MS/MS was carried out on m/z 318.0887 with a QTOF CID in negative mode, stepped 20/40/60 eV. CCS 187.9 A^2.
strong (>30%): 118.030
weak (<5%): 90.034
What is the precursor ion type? [M-H]-. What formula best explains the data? C18H13N3O3. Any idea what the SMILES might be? N#Cc1cccc(OCc2ccoc2C(=O)Nc2ccncc2)c1.
